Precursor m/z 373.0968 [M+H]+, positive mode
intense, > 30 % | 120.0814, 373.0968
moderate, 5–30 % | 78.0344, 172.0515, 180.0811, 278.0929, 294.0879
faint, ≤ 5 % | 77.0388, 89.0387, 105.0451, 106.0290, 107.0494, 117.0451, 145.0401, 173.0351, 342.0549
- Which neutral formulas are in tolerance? C17H16N4O4S (+0.8 ppm), C14H23ClFO6P (-2.6 ppm), C10H10F6N8O (+3.6 ppm), C15H21ClF3O3P (+7.1 ppm); 147 CHNOPSFCl formulas within 10 ppm
- From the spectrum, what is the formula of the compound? C17H16N4O4S
- Any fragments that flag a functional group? 77.0388 = phenyl
- SMILES: CNS(=O)(=O)c1ccc(CNC(=O)c2cc(-c3ccccn3)no2)cc1
- Which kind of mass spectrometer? Bruker timsTOF Pro 2
- CE: 20/40/60 eV combined
- CCS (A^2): 176.0
